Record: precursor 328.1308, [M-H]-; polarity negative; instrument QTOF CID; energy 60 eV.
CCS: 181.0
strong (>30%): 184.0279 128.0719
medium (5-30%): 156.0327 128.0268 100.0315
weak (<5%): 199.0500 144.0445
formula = C17H19N3O4
name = 1-[2-(3-methyl-4-oxo-3,4-dihydrophthalazin-1-yl)acetyl]piperidine-2-carboxylic acid
smiles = c1ccc2c(CC(=O)N3CCCCC3C(=O)O)nn(C)c(=O)c2c1
